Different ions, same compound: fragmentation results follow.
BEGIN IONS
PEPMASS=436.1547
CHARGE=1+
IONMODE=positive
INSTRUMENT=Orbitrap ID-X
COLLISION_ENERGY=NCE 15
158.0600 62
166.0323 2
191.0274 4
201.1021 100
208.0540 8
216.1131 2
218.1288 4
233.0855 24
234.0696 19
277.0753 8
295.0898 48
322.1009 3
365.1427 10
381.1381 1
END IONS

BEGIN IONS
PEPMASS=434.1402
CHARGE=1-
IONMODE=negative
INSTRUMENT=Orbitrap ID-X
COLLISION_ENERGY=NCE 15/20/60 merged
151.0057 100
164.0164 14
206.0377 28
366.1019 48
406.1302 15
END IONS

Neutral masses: 435.1474 from 436.1547 as [M+H]+; 435.1475 from 434.1402 as [M-H]-.
Q: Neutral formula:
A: C21H21N7O2S
Q: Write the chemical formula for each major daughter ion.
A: from the [M-H]- precursor, 206.0377 C7H6N6S-
Q: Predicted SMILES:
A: Cn1c(C(=O)NCCNC(=O)c2c(-n3cnnn3)sc3c2CCC3)cc2ccccc21
